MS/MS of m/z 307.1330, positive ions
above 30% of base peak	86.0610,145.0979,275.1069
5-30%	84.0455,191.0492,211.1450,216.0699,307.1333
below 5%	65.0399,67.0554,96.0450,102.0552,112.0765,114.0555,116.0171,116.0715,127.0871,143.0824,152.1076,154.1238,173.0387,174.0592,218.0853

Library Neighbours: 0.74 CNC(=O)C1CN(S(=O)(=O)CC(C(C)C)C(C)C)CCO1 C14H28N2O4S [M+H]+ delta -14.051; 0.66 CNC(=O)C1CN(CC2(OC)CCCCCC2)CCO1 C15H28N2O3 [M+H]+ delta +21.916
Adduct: [M+H]+
Formula: C12H22N2O5S
Groups: amide; methoxy; sulfonamide; morpholine
Smiles: CNC(=O)C1CN(S(=O)(=O)C2(COC)CC2C)CCO1
Instrument: Bruker timsTOF Pro 2
Collision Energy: 20/40/60 eV combined
Ccs: 161.6
